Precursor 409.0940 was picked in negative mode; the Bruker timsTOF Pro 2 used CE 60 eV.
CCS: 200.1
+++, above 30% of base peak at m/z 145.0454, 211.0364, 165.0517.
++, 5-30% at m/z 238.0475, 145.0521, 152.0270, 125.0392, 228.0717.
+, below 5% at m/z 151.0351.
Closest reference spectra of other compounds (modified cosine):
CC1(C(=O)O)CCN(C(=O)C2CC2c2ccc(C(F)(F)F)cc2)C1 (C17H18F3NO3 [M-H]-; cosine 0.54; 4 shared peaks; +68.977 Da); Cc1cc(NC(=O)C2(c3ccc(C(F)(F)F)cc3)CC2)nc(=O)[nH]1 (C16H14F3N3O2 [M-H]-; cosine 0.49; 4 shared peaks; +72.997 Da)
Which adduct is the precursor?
[M-H]-
Suggest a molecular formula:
C20H18ClF3N2O2
Proposed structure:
NC(=O)CC(NC(=O)C1CC1c1ccc(C(F)(F)F)cc1)c1cccc(Cl)c1
